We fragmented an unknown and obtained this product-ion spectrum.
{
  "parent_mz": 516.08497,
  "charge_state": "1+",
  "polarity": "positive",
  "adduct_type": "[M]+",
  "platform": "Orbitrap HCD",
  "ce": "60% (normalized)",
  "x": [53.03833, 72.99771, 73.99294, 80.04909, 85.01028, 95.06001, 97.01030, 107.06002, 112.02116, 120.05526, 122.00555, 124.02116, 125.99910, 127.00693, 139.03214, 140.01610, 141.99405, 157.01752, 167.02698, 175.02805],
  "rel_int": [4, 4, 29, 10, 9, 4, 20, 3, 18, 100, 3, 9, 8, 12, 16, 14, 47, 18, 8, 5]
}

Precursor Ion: C19H18N9O5S2+
Fragments: 167.02698 C7H7N2OS+; 157.01752 C4H5N4OS+; 140.01610 C6H6NOS+; 127.00693 C3H3N4S+; 125.99910 C3H2N4S+; 120.05526 C6H6N3+; 112.02116 C5H6NS+; 85.01028 C4H5S+
Formula: C19H18N9O5S2+
Class: Lactams / Beta lactams
Groups: carboxylic acid, amide, lactam, thioether, imidazole
Smiles: CON=C(C(=O)NC1C(=O)N2C(C(=O)O)=C(C[n+]3ccn4ncccc43)CSC12)c1nsc(N)n1
Name: Cefozopran
